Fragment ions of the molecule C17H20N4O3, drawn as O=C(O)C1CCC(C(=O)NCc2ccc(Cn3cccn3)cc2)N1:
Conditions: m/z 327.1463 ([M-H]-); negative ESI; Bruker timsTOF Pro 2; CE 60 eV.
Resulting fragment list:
[(67.031 999) | (118.066 655) | (110.013 201) | (116.050 194) | (172.077 169) | (96.045 95) | (157.077 79) | (281.103 62) | (78.036 61) | (185.072 58) | (119.049 37) | (142.065 36)]
CCS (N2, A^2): 181.4
